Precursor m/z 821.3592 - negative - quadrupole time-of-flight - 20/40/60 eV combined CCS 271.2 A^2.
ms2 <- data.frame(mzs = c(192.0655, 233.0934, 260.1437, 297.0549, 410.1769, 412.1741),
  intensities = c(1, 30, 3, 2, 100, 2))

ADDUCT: [2M-H]-
FORMULA: C19H29N3O5S
PRECURSOR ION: C38H57N6O10S2-
SMILES: COc1ccc(C(=O)N2CCN(S(=O)(=O)N(C)C3CCCCC3)CC2)c(O)c1
